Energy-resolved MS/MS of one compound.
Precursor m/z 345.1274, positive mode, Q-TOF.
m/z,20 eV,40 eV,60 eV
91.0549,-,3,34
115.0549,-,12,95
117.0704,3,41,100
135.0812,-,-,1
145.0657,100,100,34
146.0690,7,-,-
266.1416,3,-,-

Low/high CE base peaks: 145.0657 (C10H9O+) / 117.0704 (C9H9+).
Anyone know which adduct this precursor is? [M+H]+
Which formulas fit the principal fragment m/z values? 145.0657 C10H9O+, 117.0704 C9H9+, 115.0549 C9H7+, 91.0549 C7H7+
Determine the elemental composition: C18H20N2O3S
Substance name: N-(2-methanesulfonamido-5-methylphenyl)-2,3-dihydro-1H-indene-4-carboxamide
Structure, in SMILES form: c1(NS(C)(=O)=O)ccc(C)cc1NC(=O)c1cccc2c1CCC2
